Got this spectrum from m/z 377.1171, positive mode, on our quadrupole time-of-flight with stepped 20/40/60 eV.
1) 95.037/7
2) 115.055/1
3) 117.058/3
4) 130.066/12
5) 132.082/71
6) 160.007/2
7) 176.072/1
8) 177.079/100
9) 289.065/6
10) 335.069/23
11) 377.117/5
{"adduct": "[M+H]+", "neutral_mass": "376.1093", "formula": "C18H20N2O5S", "precursor_ion": "C18H21N2O5S+", "fragments": "335.069 C15H15N2O5S+, 177.079 C10H11NO2+, 132.082 C9H10N+", "rdbe": "10", "groups": "carboxylic acid; aniline nitrogen; sulfonamide; benzene ring; pyridine", "smiles": "CC(C)Oc1ccc(S(=O)(=O)N2CCC(C(=O)O)c3ccccc32)cn1"}
